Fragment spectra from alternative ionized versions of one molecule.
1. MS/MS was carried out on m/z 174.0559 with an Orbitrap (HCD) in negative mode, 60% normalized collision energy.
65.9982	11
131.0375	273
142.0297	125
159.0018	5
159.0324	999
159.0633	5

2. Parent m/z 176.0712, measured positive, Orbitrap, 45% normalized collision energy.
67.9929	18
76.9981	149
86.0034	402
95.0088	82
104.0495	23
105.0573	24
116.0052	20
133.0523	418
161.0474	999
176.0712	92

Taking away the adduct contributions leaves 175.0632 from 174.0559 as [M-H]-, 175.0639 from 176.0712 as [M+H]+.
formula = C10H9NO2
fragments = from the [M-H]- precursor, 159.0324 C9H5NO2-; 142.0297 C9H4NO-; 131.0375 C8H5NO-
smiles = COc1c[nH]c(=O)c2ccccc12
name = 4-methoxy-2h-isoquinolin-1-one
